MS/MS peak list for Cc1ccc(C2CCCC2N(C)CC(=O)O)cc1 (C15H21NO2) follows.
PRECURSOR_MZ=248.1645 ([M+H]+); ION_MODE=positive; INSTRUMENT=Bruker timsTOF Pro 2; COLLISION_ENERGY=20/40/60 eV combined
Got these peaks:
abundant (30-100%)	105.071 [C8H9+] / 159.118 [C12H15+]
less abundant (5-30%)	77.040 [C6H5+] / 79.055 [C6H7+] / 103.055 [C8H7+] / 248.165 [C15H22NO2+]
low abundance (0-5%)	90.056 [C3H8NO2+]
CCS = 155.3
